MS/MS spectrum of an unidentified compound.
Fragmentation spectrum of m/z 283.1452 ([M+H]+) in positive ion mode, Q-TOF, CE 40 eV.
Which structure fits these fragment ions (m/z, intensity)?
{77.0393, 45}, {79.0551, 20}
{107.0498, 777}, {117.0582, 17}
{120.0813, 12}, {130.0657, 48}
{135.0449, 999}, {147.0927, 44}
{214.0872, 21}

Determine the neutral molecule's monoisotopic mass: 282.1368. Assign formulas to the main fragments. 147.0927 C9H11N2+; 135.0449 C8H7O2+; 130.0657 C9H8N+; 107.0498 C7H7O+; 77.0393 C6H5+. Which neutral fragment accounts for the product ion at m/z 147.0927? C8H8O2. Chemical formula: C17H18N2O2. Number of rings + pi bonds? 10. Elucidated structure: O=C(O)c1ccc(CN2CCCC2c2ccncc2)cc1.
